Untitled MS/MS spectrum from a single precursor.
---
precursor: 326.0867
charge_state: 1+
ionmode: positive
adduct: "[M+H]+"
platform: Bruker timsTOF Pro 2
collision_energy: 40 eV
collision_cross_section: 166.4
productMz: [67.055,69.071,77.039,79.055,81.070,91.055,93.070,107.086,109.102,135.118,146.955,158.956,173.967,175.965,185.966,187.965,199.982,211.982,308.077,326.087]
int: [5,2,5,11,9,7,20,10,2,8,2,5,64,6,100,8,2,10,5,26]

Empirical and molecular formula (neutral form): C14H20BrN3O
What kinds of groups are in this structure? alcohol, pyrrolidine, pyrimidine, aryl bromide
Proposed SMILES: OC1CCCCC1C1CCCN1c1ncncc1Br
